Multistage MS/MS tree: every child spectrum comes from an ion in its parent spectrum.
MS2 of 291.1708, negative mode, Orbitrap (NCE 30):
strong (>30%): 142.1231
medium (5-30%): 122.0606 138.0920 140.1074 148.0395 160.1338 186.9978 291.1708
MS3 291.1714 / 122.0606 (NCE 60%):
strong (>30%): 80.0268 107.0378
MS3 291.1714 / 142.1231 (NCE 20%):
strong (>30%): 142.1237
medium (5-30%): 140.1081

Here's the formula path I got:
C16H23N2O3-, minus C9H15NO2 gives C7H8NO-
C16H23N2O3-, minus C8H7NO2 gives C8H16NO-
Question: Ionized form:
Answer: [M-H]-
Question: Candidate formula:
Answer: C16H24N2O3
Question: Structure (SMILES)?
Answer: CCC1(CO)CCN(C(=O)Nc2cccc(OC)c2)CC1
